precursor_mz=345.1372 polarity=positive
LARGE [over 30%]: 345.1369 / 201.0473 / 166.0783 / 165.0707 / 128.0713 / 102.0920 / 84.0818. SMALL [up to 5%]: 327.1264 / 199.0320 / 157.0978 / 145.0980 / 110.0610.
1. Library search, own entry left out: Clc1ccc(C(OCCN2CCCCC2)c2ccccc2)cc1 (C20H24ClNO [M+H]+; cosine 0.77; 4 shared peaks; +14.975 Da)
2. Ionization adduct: [M+H]+
3. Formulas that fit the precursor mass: C19H21ClN2O2 (+2.2 ppm), C12H23F3N4S2 (-4.9 ppm), C12H18ClFN8O (+6.7 ppm); 72 CHNOPSFCl formulas within 10 ppm
4. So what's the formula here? C19H21ClN2O2
5. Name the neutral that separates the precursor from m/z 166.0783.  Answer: C6H12ClN2O2
6. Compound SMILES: O=C(NCc1ccccc1-c1ccc(Cl)cc1)N1CCC(O)CC1
7. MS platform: Bruker timsTOF Pro 2
8. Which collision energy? stepped 20/40/60 eV
9. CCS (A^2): 177.0
